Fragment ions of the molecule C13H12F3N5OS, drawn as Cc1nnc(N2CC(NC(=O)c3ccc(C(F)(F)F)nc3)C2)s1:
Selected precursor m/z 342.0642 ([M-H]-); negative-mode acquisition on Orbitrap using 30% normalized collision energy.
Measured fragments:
41.998 : 94 <CNO->
57.975 : 136
114.013 : 145 <C3H4N3S->
146.022 : 999 <C6H3F3N->
167.039 : 127 <C6H7N4S->
195.034 : 111 <C7H7N4OS->
215.043 : 580
342.064 : 292 <C13H11F3N5OS->
